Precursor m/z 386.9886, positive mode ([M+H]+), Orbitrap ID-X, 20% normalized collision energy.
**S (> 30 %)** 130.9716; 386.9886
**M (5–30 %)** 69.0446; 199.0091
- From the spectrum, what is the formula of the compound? C16H13Cl3N2OS
- Substructures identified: benzene ring; thiophene; imidazole; aryl chloride
- Chemical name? Tioconazole
- Translate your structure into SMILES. Clc1ccc(C(Cn2ccnc2)OCc2ccsc2Cl)c(Cl)c1
